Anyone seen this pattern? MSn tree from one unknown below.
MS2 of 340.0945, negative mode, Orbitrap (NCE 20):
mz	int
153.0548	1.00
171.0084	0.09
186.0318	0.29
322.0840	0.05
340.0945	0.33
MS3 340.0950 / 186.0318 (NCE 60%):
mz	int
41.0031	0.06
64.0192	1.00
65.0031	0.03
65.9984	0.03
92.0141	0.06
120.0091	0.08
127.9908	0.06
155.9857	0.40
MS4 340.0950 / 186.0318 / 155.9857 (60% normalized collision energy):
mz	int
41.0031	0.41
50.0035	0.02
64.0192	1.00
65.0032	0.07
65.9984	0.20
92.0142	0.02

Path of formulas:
C16H19ClNO5-, minus C8H10O3 gives C8H9ClNO2-, minus C2H6 gives C6H3ClNO2-
Adduct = [M-H]-
Formula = C16H20ClNO5
Name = 2-[(4-chloro-2,5-dimethoxyphenyl)carbamoyl]cyclohexanecarboxylic acid
Smiles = c1c(Cl)c(OC)cc(NC(=O)C2CCCCC2C(=O)O)c1OC
